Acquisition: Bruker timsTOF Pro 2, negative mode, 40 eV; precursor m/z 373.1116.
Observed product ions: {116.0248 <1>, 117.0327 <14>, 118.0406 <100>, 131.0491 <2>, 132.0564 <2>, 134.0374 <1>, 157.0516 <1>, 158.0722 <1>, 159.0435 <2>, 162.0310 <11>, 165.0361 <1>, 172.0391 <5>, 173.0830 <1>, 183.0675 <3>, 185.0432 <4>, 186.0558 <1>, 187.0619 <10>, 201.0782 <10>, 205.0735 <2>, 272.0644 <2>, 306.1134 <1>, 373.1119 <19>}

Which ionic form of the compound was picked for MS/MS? [M-H]-
Determine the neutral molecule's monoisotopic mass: 374.1190
Composition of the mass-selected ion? C18H15F2N4O3-
Annotate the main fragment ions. 201.0782 C10H9N4O-; 187.0619 C9H7N4O-; 185.0432 C9H7F2O2-; 118.0406 C6H4N3-; 117.0327 C8H5O-
Which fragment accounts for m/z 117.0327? C8H5O-
For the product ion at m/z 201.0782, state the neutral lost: C8H6F2O2
What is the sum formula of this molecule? C18H16F2N4O3
Sum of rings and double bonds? 12
Which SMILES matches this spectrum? O=C(c1ccc2nc[nH]c2n1)N1CCOC(c2ccc(OC(F)F)cc2)C1
Known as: 2-[4-(difluoromethoxy)phenyl]-4-{3H-imidazo[4,5-b]pyridine-5-carbonyl}morpholine
